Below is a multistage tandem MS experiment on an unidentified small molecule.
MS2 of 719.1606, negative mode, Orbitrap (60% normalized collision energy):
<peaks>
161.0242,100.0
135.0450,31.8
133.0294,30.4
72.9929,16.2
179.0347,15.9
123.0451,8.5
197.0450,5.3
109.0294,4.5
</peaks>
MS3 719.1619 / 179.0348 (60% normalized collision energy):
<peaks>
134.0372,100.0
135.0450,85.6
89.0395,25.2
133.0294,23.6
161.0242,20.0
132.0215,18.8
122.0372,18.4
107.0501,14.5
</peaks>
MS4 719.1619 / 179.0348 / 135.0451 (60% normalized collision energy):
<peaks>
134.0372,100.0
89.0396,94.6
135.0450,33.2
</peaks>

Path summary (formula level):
C36H31O16-, minus C27H24O12 gives C9H7O4-, minus CO2 gives C8H7O2-
adduct: [M-H]-
formula: C36H32O16
class: Lignans, neolignans and related compounds > Cyclobutane lignans
np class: Shikimates and Phenylpropanoids > Lignans
smiles: O=C(O)C(Cc1ccc(O)c(O)c1)OC(=O)C1C(C(=O)OC(Cc2ccc(O)c(O)c2)C(=O)O)C(c2ccc(O)c(O)c2)C1c1ccc(O)c(O)c1
name: Sagerinic acid
